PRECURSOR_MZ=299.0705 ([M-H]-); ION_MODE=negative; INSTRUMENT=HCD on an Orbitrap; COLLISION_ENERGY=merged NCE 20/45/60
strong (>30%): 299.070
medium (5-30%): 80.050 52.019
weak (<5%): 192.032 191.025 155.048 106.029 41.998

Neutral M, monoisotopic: 300.0778
Proposed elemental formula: C15H13ClN4O
Structural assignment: N#CC1(CC(=O)Nc2ccn(-c3ccccc3Cl)n2)CC1
